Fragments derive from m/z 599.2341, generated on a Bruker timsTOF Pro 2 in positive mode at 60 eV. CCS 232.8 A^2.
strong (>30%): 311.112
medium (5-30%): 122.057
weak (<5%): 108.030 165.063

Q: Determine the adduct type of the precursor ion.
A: [2M+Na]+
Q: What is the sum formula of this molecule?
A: C14H16N4O3
Q: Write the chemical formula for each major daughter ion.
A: 311.112 C14H16N4NaO3+; 122.057 C5H9NNaO+
Q: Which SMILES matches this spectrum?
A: COC1CC(C(N)=O)N(c2noc(-c3ccccc3)n2)C1
